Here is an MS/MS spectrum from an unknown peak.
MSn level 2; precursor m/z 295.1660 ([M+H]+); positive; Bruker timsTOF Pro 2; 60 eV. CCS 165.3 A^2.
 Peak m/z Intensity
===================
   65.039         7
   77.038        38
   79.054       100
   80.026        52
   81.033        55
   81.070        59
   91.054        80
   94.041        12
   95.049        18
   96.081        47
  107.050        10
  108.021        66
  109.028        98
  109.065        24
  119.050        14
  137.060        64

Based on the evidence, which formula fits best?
C15H22N2O4
Translate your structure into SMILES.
CCCc1occc1C(=O)N1CCCC(O)(CC(N)=O)C1
